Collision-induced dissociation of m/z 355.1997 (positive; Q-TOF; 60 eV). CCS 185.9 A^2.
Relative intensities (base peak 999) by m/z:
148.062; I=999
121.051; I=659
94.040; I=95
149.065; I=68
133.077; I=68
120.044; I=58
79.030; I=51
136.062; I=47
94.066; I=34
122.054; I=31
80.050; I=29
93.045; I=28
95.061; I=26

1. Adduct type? [M+H]+
2. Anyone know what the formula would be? C17H22N8O
3. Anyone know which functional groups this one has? lactam; aniline nitrogen; pyrazole
4. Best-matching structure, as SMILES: CCN1C(=O)CCC(CNc2ccc3nncn3n2)C1c1cnn(C)c1
